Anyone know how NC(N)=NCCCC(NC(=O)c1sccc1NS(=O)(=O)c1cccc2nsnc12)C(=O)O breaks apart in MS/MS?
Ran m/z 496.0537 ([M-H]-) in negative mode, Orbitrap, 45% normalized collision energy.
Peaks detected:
- 114.056/21 "C5H8NO2-"
- 131.082/28
- 135.002/39 "C6H3N2S-"
- 150.997/40 "C6H3N2OS-"
- 153.012/36 "C6H5N2OS-"
- 198.964/32 "C6H3N2O2S2-"
- 229.984/19
- 232.000/100
